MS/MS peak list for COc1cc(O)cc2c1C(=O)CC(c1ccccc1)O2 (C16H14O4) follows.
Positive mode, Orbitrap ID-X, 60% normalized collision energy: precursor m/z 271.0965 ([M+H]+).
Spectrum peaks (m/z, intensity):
167.0340 100 C8H7O4+
103.0542 18 C8H7+
124.0155 14 C6H4O3+
68.9970 9 C3HO2+
152.0105 8 C7H4O4+
131.0492 6 C9H7O+
55.0178 4 C3H3O+
111.0441 3 C6H7O2+
81.0334 2 C5H5O+
53.0386 2
